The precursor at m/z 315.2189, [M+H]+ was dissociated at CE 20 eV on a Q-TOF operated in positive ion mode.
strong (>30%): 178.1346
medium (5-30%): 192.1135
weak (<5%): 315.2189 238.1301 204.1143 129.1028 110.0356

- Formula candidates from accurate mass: C15H27FN4O2 (-0.6 ppm), C10H28ClFN8 (+2.1 ppm), C8H27FN10S (-2.8 ppm), C18H26N4O (+3.1 ppm), C12H28F2N4O3 (-4.2 ppm); 13 CHNOPSFCl formulas within 10 ppm
- Suggest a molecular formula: C18H26N4O
- Key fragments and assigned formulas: 192.1135 C10H14N3O+; 178.1346 C10H16N3+; 129.1028 C6H13N2O+
- Translate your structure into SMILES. O=C(NCCC1=CCCC1)N1CCN(Cc2ccccn2)CC1
